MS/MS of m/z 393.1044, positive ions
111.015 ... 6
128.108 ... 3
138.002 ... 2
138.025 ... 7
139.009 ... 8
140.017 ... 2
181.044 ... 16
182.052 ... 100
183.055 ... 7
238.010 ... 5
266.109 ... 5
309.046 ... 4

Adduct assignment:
[M+H]+
Top-ranked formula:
C19H21ClN2O3S
Functional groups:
amide; benzene ring; morpholine; thiazole; aryl chloride
So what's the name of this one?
2-{2-[(4-chlorophenoxy)methyl]-1,3-thiazol-4-yl}-1-(3-cyclopropylmorpholin-4-yl)ethan-1-one
Canonical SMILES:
O=C(Cc1csc(COc2ccc(Cl)cc2)n1)N1CCOCC1C1CC1
Instrument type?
Bruker timsTOF Pro 2
Collision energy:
40 eV
CCS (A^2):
195.2
